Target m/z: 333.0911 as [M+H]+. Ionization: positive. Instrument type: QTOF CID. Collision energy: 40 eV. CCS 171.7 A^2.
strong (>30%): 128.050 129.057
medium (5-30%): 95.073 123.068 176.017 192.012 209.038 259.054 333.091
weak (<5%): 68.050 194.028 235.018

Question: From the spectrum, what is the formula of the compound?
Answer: C16H16N2O4S
Question: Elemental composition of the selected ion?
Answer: C16H17N2O4S+
Question: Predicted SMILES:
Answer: O=C(O)C1CC2CCC1N2S(=O)(=O)c1cnc2ccccc2c1
